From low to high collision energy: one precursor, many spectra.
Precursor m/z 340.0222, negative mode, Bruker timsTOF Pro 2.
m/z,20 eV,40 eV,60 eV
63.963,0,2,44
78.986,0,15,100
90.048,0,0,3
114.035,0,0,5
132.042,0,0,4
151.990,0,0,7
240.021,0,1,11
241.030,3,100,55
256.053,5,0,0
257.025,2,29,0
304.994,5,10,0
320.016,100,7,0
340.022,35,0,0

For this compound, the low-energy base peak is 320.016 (C15H11ClNO3S-) and the high-energy base peak is 78.986 (CH3O2S-).
- Which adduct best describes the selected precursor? [M-H]-
- Interpreted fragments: 320.016 C15H11ClNO3S-, 304.994 C14H8ClNO3S-, 240.021 C14H7ClNO-, 78.986 CH3O2S-, 63.963 O2S-
- Based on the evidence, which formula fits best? C15H13ClFNO3S
- Identify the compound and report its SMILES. Cc1ccc(S(C)(=O)=O)cc1C(=O)Nc1cccc(Cl)c1F
